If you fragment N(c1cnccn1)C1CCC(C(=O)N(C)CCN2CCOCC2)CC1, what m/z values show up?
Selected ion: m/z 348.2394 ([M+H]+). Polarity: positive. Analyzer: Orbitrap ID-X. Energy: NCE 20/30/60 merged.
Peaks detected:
strong (>30%): 261.171 [C14H21N4O+] 166.123 [C10H16NO+] 114.091 [C6H12NO+]
medium (5-30%): 348.239 [C18H30N5O2+] 125.083 [C7H11NO+] 124.076 [C7H10NO+] 138.091 [C8H12NO+] 58.065 [C3H8N+] 81.070 [C6H9+]
weak (<5%): 86.096 [C5H12N+] 110.060 [C6H8NO+] 109.065 [C7H9O+] 186.103 [C11H12N3+] 112.076 [C6H10NO+]
